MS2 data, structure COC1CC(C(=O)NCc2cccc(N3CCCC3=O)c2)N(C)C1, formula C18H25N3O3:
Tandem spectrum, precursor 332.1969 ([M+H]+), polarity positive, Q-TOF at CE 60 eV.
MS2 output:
82.066 (100, C5H8N+), 114.092 (11, C6H12NO+), 67.042 (6, C4H5N+), 80.050 (3, C5H6N+)
CCS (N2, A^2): 174.0
